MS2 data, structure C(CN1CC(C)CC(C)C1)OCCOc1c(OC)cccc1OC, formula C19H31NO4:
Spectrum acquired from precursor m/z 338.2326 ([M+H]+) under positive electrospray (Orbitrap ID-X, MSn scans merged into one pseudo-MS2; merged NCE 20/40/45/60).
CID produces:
44.049 <3> <C2H6N+>;
55.054 <34> <C4H7+>;
56.049 <6> <C3H6N+>;
58.065 <3> <C3H8N+>;
69.070 <5> <C5H9+>;
83.085 <2> <C6H11+>;
97.101 <2> <C7H13+>;
98.096 <2> <C6H12N+>;
112.112 <3> <C7H14N+>;
126.127 <6> <C8H16N+>;
140.143 <100> <C9H18N+>;
338.232 <40> <C19H32NO4+>
